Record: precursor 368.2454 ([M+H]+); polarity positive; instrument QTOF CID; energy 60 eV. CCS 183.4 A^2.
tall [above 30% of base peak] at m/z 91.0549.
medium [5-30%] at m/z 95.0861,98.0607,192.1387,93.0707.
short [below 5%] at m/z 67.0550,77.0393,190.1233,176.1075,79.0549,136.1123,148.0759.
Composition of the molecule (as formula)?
C21H29N5O
Which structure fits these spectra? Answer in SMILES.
O=C(CCn1ccnn1)N1CCN(Cc2ccccc2)C2(CCCCC2)C1
